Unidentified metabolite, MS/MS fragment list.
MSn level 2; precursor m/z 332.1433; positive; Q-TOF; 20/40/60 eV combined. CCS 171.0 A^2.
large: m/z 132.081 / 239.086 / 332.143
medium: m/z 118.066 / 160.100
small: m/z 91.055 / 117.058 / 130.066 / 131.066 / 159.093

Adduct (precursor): [M+H]+. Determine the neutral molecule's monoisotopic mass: 331.1354. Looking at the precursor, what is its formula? C17H22N3O2S+. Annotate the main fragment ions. 239.086 C11H15N2O2S+, 160.100 C10H12N2+, 132.081 C9H10N+, 118.066 C8H8N+, 117.058 C8H7N+, 91.055 C7H7+. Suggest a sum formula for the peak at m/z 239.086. C11H15N2O2S+. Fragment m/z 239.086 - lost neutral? C6H7N. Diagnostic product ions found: 91.055 = benzyl/tropylium. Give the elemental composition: C17H21N3O2S. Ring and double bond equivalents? 9. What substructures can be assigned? tertiary amine; aniline nitrogen; sulfonamide; benzene ring; pyridine. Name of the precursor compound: 1-methanesulfonyl-4-[2-(pyridin-2-yl)ethyl]-2,3,4,5-tetrahydro-1H-1,4-benzodiazepine. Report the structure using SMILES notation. CS(=O)(=O)N1CCN(CCc2ccccn2)Cc2ccccc21.
